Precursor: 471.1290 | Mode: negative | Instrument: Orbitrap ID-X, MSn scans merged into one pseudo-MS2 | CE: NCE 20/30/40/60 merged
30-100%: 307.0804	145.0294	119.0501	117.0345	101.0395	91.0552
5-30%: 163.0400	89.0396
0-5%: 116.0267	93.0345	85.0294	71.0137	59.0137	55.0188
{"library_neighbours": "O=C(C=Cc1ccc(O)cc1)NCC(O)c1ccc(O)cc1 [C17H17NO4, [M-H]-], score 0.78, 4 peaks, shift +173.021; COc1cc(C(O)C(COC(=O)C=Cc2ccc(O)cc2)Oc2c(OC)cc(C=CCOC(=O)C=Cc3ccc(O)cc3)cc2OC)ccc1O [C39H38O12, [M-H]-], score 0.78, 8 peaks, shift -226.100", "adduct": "[M-H]-", "formula": "C24H24O10", "smiles": "O=C(C=Cc1ccc(O)cc1)OCC1OC(OC(=Cc2ccccc2)C(=O)O)C(O)C(O)C1O"}
